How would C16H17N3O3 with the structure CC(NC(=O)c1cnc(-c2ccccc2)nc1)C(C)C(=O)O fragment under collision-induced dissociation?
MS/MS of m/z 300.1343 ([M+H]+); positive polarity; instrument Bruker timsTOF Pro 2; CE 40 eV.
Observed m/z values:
- dominant (30-100%): 183.056 / 226.099 / 123.056 / 200.083 / 156.069 / 157.077 / 96.045 / 104.050
